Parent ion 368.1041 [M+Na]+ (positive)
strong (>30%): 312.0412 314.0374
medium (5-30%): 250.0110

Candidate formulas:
C16H21ClFNO4 (+1.6 ppm), C9H23N5O5S2 (+2.4 ppm), C14H17F2N3O5 (+3.6 ppm), C11H21F2N3O5S (-6.1 ppm); 70 CHNOPSFCl formulas within 10 ppm
Which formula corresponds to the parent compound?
C16H21ClFNO4
What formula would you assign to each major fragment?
312.0412 C12H13ClFNNaO4+
What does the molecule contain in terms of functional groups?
ester, amide, benzene ring, aryl fluoride, aryl chloride
Give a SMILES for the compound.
c1(F)ccc(NC(=O)COC(C)C)c(Cl)c1C(=O)OC(C)(C)C
MS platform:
Bruker timsTOF Pro 2
Collision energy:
stepped 20/40/60 eV
CCS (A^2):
187.7
